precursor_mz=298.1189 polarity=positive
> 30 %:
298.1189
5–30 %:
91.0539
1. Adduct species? [M+H]+
2. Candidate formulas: C16H15N3O3 (+0.9 ppm), C11H18F3N3OS (-2.2 ppm), C8H19N5O5S (+3.1 ppm); 16 CHNOPSFCl formulas within 5 ppm
3. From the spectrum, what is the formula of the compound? C16H15N3O3
4. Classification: Diazanaphthalenes / Benzodiazines
5. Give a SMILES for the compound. COc1cc2ncnc(Nc3cccc(O)c3)c2cc1OC
6. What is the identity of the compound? whi-p180
7. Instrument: Orbitrap ID-X
8. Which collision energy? 20% (normalized)
